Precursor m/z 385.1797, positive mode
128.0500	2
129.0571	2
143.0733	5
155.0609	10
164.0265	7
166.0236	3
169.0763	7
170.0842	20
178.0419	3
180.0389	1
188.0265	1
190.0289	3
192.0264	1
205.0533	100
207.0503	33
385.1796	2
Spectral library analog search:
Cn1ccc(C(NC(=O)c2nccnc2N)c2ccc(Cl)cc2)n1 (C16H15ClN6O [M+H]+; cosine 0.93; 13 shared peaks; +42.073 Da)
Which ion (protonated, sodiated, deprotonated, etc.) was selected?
[M+H]+
Uncharged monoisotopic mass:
384.1717
What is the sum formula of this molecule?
C21H25ClN4O
Lost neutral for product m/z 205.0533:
C10H16N2O
Best-matching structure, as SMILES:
C1C2C3CCC(C3)C2CN1C(=O)NC(c1ccc(Cl)cc1)c1ccn(C)n1
MS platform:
Bruker timsTOF Pro 2
CE:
20/40/60 eV combined
Collision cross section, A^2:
195.7
